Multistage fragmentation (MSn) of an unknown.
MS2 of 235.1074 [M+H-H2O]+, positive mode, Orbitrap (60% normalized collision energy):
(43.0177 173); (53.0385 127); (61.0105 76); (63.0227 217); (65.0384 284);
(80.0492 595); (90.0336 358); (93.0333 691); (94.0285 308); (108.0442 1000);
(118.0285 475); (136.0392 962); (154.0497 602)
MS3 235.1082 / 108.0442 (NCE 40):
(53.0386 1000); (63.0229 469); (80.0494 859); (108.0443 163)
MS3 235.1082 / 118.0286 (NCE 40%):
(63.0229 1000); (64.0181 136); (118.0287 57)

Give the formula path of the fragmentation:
C12H15N2O3+, minus C6H9NO2 gives C6H6NO+
C12H15N2O3+, minus C5H11NO2 gives C7H4NO+
Formula: C12H16N2O4
Smiles: Cc1nc(C(=O)N(C)CC(C)O)ccc1C(=O)O
